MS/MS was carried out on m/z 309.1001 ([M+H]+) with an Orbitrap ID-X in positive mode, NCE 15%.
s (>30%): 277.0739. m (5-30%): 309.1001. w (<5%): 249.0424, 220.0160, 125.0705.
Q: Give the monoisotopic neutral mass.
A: 308.0928
Q: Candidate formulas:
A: C15H17ClN2O3 (+0.2 ppm), C10H20ClF3N2OS (-2.8 ppm), C9H17F4N2O3P (+5.0 ppm); 27 CHNOPSFCl formulas within 5 ppm
Q: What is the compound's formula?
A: C15H17ClN2O3
Q: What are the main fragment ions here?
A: 277.0739 C14H14ClN2O2+, 249.0424 C12H10ClN2O2+
Q: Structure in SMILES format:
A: COCCCNC(=O)Cc1cc(-c2ccc(Cl)cc2)on1
